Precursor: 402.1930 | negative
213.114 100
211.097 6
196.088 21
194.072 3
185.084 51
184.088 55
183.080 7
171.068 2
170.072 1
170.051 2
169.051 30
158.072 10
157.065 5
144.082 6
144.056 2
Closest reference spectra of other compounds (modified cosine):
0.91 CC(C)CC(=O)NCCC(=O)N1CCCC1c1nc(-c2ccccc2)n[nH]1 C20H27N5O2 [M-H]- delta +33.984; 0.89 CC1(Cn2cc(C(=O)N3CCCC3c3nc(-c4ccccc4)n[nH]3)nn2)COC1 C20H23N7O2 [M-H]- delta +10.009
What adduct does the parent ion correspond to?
[M-H]-
Which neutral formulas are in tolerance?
C23H25N5O2 (-1.4 ppm), C21H24F3N5 (+4.7 ppm), C19H33NO6S (-6.4 ppm); 79 CHNOPSFCl formulas within 10 ppm
What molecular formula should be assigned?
C23H25N5O2
Functional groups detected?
amide; benzene ring; pyrrolidine
Give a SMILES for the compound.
C(=O)(CNC(=O)c1cc(C)cc(C)c1)N1CCCC1c1nc(-c2ccccc2)n[nH]1
Instrument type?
Bruker timsTOF Pro 2
Which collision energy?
60 eV
CCS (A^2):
202.6
